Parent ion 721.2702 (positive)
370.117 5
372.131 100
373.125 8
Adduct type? [2M+Na]+. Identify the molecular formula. C18H18F3N3O. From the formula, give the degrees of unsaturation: 10. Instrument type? Bruker timsTOF Pro 2. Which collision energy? 20 eV. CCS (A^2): 253.1.
